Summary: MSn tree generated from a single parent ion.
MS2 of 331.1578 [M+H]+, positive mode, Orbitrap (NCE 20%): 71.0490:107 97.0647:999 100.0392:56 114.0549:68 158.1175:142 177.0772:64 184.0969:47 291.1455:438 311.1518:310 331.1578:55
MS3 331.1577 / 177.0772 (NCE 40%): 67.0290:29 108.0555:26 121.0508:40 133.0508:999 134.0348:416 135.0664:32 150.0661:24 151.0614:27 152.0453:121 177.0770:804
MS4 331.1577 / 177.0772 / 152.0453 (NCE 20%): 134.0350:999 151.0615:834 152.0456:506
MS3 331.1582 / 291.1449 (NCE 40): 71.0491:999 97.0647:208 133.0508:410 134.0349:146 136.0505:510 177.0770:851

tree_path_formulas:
C14H21F2N4O3+, minus C6H12F2O2 gives C8H9N4O+
C14H21F2N4O3+, minus F2H2 gives C14H19N4O3+
1. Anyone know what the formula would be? C14H20F2N4O3
2. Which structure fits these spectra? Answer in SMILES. n1(C)ncc(NC(=O)N2CCOC(C3CCCO3)C2)c1C(F)F
